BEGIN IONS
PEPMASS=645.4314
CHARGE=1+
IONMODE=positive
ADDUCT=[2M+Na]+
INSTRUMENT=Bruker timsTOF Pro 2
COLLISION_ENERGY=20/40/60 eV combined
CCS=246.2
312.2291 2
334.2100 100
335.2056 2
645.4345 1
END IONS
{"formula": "C16H29N3O3", "fragments": "334.2100 C16H29N3NaO3+"}
